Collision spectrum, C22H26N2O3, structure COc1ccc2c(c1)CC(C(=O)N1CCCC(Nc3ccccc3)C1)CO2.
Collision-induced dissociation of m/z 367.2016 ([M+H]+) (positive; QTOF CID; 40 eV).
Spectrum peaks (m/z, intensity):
ms2 <- data.frame(productMz = c(84.0817, 105.0704, 135.0812, 138.0921, 163.0761, 274.1443),
  ab = c(1.000, 0.021, 0.074, 0.077, 0.308, 0.027))
